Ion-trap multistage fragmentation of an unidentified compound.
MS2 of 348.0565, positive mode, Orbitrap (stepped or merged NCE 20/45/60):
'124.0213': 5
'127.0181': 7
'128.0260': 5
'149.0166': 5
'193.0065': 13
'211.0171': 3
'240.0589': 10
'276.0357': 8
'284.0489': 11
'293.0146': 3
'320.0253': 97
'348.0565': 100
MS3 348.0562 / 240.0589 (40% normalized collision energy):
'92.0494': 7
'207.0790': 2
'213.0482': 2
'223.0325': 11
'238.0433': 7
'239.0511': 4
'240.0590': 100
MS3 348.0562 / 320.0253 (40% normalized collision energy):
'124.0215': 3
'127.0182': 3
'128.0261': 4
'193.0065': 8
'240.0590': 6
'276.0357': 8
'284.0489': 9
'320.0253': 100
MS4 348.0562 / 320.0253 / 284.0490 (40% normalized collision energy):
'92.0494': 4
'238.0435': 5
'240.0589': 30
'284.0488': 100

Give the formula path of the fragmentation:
C16H15ClN3O2S+, minus C3H5ClO2 gives C13H10N3S+
C16H15ClN3O2S+, minus C2H4 gives C14H11ClN3O2S+, minus ClH gives C14H10N3O2S+
1. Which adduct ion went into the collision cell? [M+H]+
2. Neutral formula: C16H14ClN3O2S
3. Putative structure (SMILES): CCOC(=O)c1sc2ncnc(Nc3ccc(Cl)cc3)c2c1C
